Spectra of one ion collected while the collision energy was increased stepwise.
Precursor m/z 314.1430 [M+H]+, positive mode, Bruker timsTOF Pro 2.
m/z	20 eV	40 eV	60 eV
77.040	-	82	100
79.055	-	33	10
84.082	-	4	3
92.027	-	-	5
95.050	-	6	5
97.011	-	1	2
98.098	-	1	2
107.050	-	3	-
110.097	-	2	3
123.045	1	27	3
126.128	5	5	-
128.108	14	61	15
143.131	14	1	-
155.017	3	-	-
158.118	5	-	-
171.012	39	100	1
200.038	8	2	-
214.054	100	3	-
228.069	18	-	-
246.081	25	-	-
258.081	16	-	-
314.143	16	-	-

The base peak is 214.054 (C9H12NO3S+) when the collision energy is low and 77.040 (C6H5+) when it is high.
Fragments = 258.081 C11H16NO4S+, 246.081 C10H16NO4S+, 228.069 C10H14NO3S+, 214.054 C9H12NO3S+, 171.012 C7H7O3S+, 143.131 C8H17NO+, 128.108 C7H14NO+, 79.055 C6H7+
Formula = C15H23NO4S
Smiles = COc1ccccc1S(=O)(=O)N1CCCOC(C(C)C)C1
Name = 4-(2-methoxybenzenesulfonyl)-2-(propan-2-yl)-1,4-oxazepane
